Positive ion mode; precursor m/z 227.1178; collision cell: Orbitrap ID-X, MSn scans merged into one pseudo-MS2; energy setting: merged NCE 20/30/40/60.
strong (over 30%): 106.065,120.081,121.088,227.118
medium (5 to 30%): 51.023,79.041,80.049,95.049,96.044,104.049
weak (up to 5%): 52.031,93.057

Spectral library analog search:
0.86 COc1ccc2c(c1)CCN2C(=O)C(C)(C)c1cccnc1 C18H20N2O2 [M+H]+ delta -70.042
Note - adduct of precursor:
[M+H]+
Formula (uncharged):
C14H14N2O
Give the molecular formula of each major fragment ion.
121.088 C8H11N+; 120.081 C8H10N+; 106.065 C7H8N+; 80.049 C5H6N+; 79.041 C5H5N+
Name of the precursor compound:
metyrapone
Proposed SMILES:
C(=O)(c1cccnc1)C(C)(C)c1cccnc1
